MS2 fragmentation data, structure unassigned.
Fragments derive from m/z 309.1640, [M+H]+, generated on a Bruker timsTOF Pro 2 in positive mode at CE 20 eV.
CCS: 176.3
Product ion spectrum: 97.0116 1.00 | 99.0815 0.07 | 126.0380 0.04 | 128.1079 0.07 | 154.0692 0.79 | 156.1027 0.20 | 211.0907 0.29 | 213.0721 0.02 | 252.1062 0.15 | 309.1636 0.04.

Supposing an [M+H]+ ion, M works out to 309.1640 - 1.0073 = 308.1567 Da.
Candidates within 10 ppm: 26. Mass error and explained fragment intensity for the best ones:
C9H24N8S2 +0.6 ppm, 84%
C16H24N2O2S +2.8 ppm, 99%
C11H25ClN6S +5.6 ppm, 86%
C9H21FN8OS +7.8 ppm, 99%
Parsimony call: C16H24N2O2S (+2.8 ppm, RDBE 6) beats C9H21FN8OS, which covers the fragments equally but needs more heteroatom kinds.
Major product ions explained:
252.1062 C13H18NO2S+, loss of C3H7N
211.0907 C10H15N2OS+, loss of C6H10O
156.1027 C8H14NO2+, loss of C8H11NS
154.0692 C8H12NS+, loss of C8H13NO2
128.1079 C7H14NO+, loss of C9H11NOS
126.0380 C6H8NS+, loss of C10H17NO2
99.0815 C6H11O+, loss of C10H14N2OS
97.0116 C5H5S+, loss of C11H20N2O2
Putative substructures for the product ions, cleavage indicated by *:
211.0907 *NCC(=O)N(Cc1ccsc1)C1CC1
156.1027 *C(=O)CNC(=O)CC(C)(C)C
154.0692 *N(Cc1ccsc1)C1CC1
128.1079 *CNC(=O)CC(C)(C)C
Note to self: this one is CC(C)(C)CC(=O)NCC(=O)N(Cc1ccsc1)C1CC1, C16H24N2O2S.
